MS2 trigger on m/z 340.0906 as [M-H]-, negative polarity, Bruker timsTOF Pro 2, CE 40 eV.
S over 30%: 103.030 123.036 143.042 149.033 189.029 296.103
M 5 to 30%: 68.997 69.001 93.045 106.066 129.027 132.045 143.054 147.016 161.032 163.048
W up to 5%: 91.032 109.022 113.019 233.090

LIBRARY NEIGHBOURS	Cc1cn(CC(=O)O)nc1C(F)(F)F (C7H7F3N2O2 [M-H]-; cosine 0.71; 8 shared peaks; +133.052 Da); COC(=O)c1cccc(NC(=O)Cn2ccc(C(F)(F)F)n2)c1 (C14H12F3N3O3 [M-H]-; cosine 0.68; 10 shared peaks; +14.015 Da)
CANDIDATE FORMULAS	C13H16F5N3S (-1.9 ppm), C15H14F3N3O3 (-2.5 ppm), C14H22Cl2FNO3 (+5.3 ppm), C10H18ClF2N7S (-6.5 ppm); 81 CHNOPSFCl formulas within 10 ppm
FORMULA	C15H14F3N3O3
FRAGMENTS	296.103 C14H13F3N3O-, 189.029 C7H4F3N2O-, 149.033 C5H4F3N2-, 123.036 C6H4FN2-, 103.030 C6H3N2-
SMILES	Cc1cn(CC(=O)Nc2cccc(CC(=O)O)c2)nc1C(F)(F)F
